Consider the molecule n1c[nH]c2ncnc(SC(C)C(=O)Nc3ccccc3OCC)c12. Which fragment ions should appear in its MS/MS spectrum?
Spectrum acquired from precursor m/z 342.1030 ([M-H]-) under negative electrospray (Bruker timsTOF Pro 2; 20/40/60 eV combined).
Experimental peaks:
117.0211: 20 / 150.0006: 28
151.0083: 79 / 177.0237: 10
205.0186: 67 / 225.0651: 14
254.1049: 30 / 342.1036: 100
